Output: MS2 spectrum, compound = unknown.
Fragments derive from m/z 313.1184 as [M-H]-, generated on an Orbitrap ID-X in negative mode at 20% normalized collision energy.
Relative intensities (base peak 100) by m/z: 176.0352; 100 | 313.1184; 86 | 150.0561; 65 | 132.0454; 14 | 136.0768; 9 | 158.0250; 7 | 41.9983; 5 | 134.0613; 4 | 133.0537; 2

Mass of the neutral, [M-H]- basis: 313.1184 + 1.0073 = 314.1257 Da
Accurate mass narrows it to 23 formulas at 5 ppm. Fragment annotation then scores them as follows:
C11H19N6O3P +0.2 ppm, 100%
C10H15FN8O3 +1.8 ppm, 100%
C17H18N2O4 -3.1 ppm, 100%
Coverage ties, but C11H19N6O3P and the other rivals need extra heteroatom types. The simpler C17H18N2O4 is right (-3.1 ppm; RDBE 10).
Key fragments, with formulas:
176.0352 C9H6NO3-, loss of C8H11NO
158.0250 C9H4NO2-, loss of C8H13NO2
150.0561 C8H8NO2-, loss of C9H9NO2
136.0768 C8H10NO-, loss of C9H7NO3
134.0613 C8H8NO-, loss of C9H9NO3
132.0454 C8H6NO-, loss of C9H11NO3
41.9983 CNO-, loss of C16H17NO3; cyanate
It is HPOB, C17H18N2O4; SMILES string O=C(NO)c1ccc(CC(=O)N(CCO)c2ccccc2)cc1.
Predicted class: Benzenoids > Benzene and substituted derivatives > Phenylacetamides
